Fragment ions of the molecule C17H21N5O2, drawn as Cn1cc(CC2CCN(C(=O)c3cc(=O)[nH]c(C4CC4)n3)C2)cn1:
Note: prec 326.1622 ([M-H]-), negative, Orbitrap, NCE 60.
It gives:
41.9981:121[CNO-] 65.9980:125 66.0344:999[C4H4N-] 134.0480:45 135.0559:178[C7H7N2O-] 190.0617:23[C9H8N3O2-] 230.0929:163[C12H12N3O2-] 326.1620:74[C17H20N5O2-]
